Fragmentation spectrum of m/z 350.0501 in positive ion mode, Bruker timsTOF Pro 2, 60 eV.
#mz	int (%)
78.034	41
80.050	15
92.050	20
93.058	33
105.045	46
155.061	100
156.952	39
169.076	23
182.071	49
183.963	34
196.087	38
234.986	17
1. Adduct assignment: [M+H]+
2. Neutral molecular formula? C15H16BrN3O2
3. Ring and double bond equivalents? 9
4. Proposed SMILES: CCOC(=O)c1nc(N(C)Cc2ccncc2)ccc1Br
